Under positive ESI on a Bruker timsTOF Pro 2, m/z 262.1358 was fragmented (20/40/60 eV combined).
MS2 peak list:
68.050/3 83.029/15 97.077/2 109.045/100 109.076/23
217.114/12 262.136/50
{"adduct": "[M+H]+", "neutral_mass": "261.1277", "precursor_ion": "C14H17FN3O+", "fragments": "109.076 C6H9N2+; 109.045 C7H6F+", "diagnostic_ions": "109.045 = fluorobenzyl", "formula": "C14H16FN3O", "rdbe": "8", "groups": "amide; benzene ring; pyrazole; aryl fluoride", "smiles": "Cc1cc(C)n(CC(=O)NCc2ccccc2F)n1", "name": "2-(3,5-dimethyl-1H-pyrazol-1-yl)-N-[(2-fluorophenyl)methyl]acetamide"}
